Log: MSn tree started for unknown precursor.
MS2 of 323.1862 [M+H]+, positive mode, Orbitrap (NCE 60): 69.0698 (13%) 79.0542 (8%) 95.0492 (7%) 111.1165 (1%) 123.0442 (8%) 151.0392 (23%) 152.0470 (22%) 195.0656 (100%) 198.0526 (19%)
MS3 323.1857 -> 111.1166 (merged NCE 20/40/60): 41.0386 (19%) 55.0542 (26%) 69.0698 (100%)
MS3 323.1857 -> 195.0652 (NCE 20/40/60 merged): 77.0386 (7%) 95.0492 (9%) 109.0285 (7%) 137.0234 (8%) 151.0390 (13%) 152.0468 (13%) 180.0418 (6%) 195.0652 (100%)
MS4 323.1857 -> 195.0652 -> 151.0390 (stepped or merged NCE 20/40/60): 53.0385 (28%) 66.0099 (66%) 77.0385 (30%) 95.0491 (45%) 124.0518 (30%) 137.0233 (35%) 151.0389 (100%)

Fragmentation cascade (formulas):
C18H27O5+ -(C10H12O5)-> C8H15+
C18H27O5+ -(C8H16O)-> C10H11O4+ -(C2H4O)-> C8H7O3+
1. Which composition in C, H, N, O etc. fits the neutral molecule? C18H26O5
2. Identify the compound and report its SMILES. COc1cc(OC)c(C(=O)OC2CC(C)CC(C)C2)cc1OC
3. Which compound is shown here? 3,5-dimethylcyclohexyl 2,4,5-trimethoxybenzoate
